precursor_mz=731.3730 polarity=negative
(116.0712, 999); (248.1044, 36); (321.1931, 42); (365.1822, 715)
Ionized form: [2M-H]-
State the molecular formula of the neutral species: C17H26N4O5
Formula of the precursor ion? C34H51N8O10-
Which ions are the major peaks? 321.1931 C16H25N4O3-, 248.1044 C12H14N3O3-, 116.0712 C5H10NO2-
Translate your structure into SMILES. C1COCCN1c1nc(C)c(CCC(=O)N(CCC)CC(=O)O)c(=O)[nH]1
MS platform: Bruker timsTOF Pro 2
CE: 40 eV
Collision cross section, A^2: 255.3
